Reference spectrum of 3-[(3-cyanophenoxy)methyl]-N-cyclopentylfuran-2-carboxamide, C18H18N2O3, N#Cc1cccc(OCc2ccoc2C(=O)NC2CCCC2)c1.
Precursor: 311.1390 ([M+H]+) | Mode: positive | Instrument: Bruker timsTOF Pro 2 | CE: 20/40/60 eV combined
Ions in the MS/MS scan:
strong (>30%): 124.040 [C6H6NO2+] 192.103 [C11H14NO2+]
medium (5-30%): 96.045 [C5H6NO+]
weak (<5%): 106.029 [C6H4NO+] 109.029 [C6H5O2+]
